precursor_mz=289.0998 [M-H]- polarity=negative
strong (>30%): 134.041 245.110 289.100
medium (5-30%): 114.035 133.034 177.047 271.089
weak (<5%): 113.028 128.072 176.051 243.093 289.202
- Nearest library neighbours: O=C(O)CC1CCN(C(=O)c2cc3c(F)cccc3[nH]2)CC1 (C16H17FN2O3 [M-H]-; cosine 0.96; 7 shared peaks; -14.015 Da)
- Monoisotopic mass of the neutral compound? 290.1067
- Possible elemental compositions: C8H21ClFN4O2P (-1.4 ppm), C15H15FN2O3 (+1.4 ppm), C10H19ClN6S (-3.3 ppm); 41 CHNOPSFCl formulas within 10 ppm
- Empirical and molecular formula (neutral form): C15H15FN2O3
- Can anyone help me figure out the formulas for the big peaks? 271.089 C15H12FN2O2-, 245.110 C14H14FN2O-, 177.047 C9H6FN2O-, 134.041 C8H5FN-, 133.034 C8H4FN-, 128.072 C6H10NO2-, 114.035 C8H4N-, 113.028 C8H3N-
- SMILES: O=C(O)C1CCN(C(=O)c2cc3cc(F)ccc3[nH]2)CC1
- Which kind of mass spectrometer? Bruker timsTOF Pro 2
- Energy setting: stepped 20/40/60 eV
- CCS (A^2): 164.9
